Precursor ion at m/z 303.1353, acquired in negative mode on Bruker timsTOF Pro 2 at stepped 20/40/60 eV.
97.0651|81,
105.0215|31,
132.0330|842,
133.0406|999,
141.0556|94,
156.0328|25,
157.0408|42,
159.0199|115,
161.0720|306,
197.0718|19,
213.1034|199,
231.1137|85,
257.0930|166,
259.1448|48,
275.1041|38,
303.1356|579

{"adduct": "[M-H]-", "candidate_formulas": "C16H20N2O4 (+0.9 ppm), C12H24F3O3P (+3.5 ppm), C15H25ClO4 (-5.1 ppm); 29 CHNOPSFCl formulas within 10 ppm", "formula": "C16H20N2O4", "precursor_ion": "C16H19N2O4-", "fragments": "257.0930 C14H13N2O3-, 213.1034 C13H13N2O-, 161.0720 C9H9N2O-, 133.0406 C7H5N2O-, 132.0330 C7H4N2O-", "rdbe": "8", "groups": "carboxylic acid, amide, nitrile, benzene ring", "smiles": "CCOc1ccc(C#N)cc1NC(=O)CC(C)(C)CC(=O)O"}
